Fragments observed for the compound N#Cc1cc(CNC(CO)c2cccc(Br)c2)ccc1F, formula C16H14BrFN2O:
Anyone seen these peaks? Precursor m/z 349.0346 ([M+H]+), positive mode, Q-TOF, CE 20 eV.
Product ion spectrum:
strong (>30%): 120.057 151.067 198.976
medium (5-30%): 119.050 134.041 349.035
weak (<5%): 91.055
Collision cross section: 177.9
